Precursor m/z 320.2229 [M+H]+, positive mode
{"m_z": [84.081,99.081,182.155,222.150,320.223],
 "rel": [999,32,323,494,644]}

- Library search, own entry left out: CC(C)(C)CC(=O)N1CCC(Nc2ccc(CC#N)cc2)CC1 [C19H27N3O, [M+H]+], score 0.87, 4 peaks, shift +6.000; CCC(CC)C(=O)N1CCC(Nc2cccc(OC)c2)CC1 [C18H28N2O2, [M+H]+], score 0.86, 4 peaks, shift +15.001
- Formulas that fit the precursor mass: C19H29NO3 (+2.8 ppm), C17H31F2NS (+3.4 ppm), C12H26FN7O2 (+7.6 ppm); 10 CHNOPSFCl formulas within 10 ppm
- Which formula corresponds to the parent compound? C19H29NO3
- Label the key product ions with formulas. 222.150 C13H20NO2+; 182.155 C11H20NO+; 84.081 C5H10N+
- Write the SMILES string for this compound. CCOc1ccccc1OC1CCN(C(=O)CC(C)(C)C)CC1
- Instrument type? Bruker timsTOF Pro 2
- CE: 20 eV
- Collision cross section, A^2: 180.4
